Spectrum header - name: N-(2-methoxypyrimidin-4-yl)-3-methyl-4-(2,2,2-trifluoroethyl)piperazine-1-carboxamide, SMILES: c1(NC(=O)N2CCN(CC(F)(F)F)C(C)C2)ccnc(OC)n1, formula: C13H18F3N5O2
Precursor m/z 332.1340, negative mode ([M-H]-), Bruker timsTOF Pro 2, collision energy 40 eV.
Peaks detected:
68.9958 : 14 <CF3->
109.0285 : 9
121.0767 : 3 <C7H9N2->
123.0201 : 3 <C5H3N2O2->
124.0520 : 100 <C5H6N3O->
135.0092 : 14
150.0310 : 71 <C6H4N3O2->
332.1332 : 24 <C13H17F3N5O2->
